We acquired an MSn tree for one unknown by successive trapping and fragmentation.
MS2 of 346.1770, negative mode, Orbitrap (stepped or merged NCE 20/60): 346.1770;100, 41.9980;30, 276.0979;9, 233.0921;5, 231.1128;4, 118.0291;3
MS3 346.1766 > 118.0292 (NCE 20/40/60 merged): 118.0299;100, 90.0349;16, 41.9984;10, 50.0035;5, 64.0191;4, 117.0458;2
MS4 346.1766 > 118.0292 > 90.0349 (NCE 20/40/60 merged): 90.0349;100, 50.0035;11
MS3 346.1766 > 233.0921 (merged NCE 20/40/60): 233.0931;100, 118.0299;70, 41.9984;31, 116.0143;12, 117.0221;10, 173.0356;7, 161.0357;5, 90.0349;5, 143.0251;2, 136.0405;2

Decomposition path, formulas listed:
C18H24N3O4- -(C6H11NO)-> C12H13N2O3-
{"adduct": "[M-H]-", "formula": "C18H25N3O4", "smiles": "c12ccc(C(=O)NCCCOC)cc1[nH]c(=O)n(CCCCC)c2=O", "name": "N-(3-methoxypropyl)-2,4-dioxo-3-pentyl-1,2,3,4-tetrahydroquinazoline-7-carboxamide"}
